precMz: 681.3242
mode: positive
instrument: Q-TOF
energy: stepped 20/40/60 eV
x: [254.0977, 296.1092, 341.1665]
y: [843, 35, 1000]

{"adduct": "[2M+H]+", "formula": "C20H21FN2O2", "smiles": "C(Cc1c(-c2ccc(OC)cc2)[nH]c2ccc(F)cc12)C(=O)N(C)C"}
